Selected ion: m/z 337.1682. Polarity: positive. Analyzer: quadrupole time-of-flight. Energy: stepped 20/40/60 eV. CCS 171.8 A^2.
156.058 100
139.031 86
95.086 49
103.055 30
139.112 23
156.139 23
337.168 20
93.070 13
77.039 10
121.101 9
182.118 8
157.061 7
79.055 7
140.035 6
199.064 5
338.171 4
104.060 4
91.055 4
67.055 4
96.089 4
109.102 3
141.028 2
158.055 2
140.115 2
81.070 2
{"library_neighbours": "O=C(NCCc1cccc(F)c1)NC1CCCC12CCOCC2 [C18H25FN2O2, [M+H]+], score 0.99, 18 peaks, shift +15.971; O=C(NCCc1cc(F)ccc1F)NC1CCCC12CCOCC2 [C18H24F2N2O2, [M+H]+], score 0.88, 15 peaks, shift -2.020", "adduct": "[M+H]+", "neutral_mass": "336.1605", "formula": "C18H25ClN2O2", "fragments": "156.139 C9H18NO+, 156.058 C8H11ClN+, 139.112 C9H15O+, 139.031 C8H8Cl+, 103.055 C8H7+, 95.086 C7H11+, 93.070 C7H9+, 77.039 C6H5+", "diagnostic_ions": "77.039 = phenyl", "smiles": "O=C(NCCc1cccc(Cl)c1)NC1CCCC12CCOCC2", "name": "1-[2-(3-chlorophenyl)ethyl]-3-{8-oxaspiro[4.5]decan-1-yl}urea"}
